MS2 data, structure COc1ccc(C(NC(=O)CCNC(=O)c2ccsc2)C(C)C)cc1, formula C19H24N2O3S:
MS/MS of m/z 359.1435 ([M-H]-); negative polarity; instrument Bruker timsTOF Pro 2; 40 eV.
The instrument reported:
m/z INTENSITY ion
162.0921 1000 C10H12NO-
120.0458 401
174.0555 309 C10H8NO2-
126.0017 306 C5H4NOS-
190.0875 250 C11H12NO2-
205.1102 244 C12H15NO2-
301.0648 197 C15H13N2O3S-
162.0559 114 C9H8NO2-
220.1328 83 C13H18NO2-
107.0499 46 C7H7O-
232.1340 43 C14H18NO2-
106.0404 38 C7H6O-
Ion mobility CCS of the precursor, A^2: 188.4
